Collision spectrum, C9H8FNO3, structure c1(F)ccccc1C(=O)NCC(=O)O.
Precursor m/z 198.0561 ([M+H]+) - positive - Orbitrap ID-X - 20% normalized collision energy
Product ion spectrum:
≤ 5 % at m/z 152.0504 [C8H7FNO+].
5–30 % at m/z 116.0049	125.0102.
> 30 % at m/z 123.0238 [C7H4FO+].
